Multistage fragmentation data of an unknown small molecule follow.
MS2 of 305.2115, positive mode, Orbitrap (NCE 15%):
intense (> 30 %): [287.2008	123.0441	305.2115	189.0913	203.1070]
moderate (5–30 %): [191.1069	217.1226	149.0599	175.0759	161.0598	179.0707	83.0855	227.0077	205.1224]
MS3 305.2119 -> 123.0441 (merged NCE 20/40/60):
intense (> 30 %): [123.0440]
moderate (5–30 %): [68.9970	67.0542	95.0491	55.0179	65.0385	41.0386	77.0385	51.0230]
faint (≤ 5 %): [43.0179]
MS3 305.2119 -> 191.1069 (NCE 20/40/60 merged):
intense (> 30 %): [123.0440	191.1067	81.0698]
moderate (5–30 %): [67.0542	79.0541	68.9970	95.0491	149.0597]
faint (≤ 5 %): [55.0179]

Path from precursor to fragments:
C19H29O3+ -(C12H22O)-> C7H7O2+
C19H29O3+ -(C7H14O)-> C12H15O2+
Precursor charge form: [M+H-H2O]+
Determine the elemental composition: C19H30O4
Any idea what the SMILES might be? CC(O)CCCCCCCCCC(=O)Cc1cc(O)cc(O)c1
Record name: 1-(3,5-dihydroxyphenyl)-12-hydroxytridecan-2-one
